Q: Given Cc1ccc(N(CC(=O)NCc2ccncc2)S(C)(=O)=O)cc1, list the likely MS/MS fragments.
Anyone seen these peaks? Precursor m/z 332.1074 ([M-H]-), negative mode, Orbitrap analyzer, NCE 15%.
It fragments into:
332.1063:16 C16H18N3O3S-|254.1288:53 C15H16N3O-|252.1132:5 C15H14N3O-|237.1030:2 C15H13N2O-|93.9962:8 CH4NO2S-
78.9853:100 CH3O2S-|63.9619:6 O2S-
